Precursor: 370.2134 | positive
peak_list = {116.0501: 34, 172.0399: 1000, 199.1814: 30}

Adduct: [M+H]+
Candidate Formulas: C21H27N3O3 (+2.4 ppm), C20H32ClNO3 (-2.6 ppm), C19H24FN7 (-4.3 ppm), C18H31N3O3S (-6.7 ppm), C26H27NO (-8.5 ppm); 44 CHNOPSFCl formulas within 10 ppm
Formula: C21H27N3O3
Precursor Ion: C21H28N3O3+
Groups: amide; tertiary amine; benzene ring; pyridine; piperidine; morpholine
Smiles: CC1CN(C2CCN(C(=O)c3cccc4ccc(O)nc34)CC2)CC(C)O1
Name: 8-{4-[(2R,6S)-2,6-dimethylmorpholin-4-yl]piperidine-1-carbonyl}quinolin-2-ol
Instrument: Bruker timsTOF Pro 2
Collision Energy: 40 eV
Ccs: 182.5
